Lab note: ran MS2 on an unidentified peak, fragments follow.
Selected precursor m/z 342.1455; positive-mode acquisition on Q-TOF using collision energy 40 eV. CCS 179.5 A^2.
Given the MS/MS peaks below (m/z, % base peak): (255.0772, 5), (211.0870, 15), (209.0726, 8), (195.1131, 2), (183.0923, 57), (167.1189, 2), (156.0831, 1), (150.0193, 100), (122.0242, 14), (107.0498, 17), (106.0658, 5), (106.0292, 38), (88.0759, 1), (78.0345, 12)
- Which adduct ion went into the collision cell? [M+H]+
- Which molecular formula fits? C18H19N3O4
- Best-matching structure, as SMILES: O=C(O)c1ccc(C(=O)Nc2ccc(CN3CCOCC3)cc2)cn1
- What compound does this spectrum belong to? 5-({4-[(morpholin-4-yl)methyl]phenyl}carbamoyl)pyridine-2-carboxylic acid
